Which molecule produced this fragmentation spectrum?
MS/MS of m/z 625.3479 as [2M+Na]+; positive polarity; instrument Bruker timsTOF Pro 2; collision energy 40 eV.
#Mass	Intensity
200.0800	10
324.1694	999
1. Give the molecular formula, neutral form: C17H23N3O2
2. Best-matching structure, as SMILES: N#CCCCOc1cccnc1NC(=O)CC1CCCCC1
